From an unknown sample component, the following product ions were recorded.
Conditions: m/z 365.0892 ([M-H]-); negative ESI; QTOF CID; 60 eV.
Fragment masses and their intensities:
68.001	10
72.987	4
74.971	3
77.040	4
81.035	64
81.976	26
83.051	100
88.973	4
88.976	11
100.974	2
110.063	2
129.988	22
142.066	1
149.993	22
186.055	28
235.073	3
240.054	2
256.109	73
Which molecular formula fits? C16H16F2N4O2S. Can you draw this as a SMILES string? O=C(Nc1nnc(C(F)F)s1)C(c1ccccc1)N1CCCCC1=O.
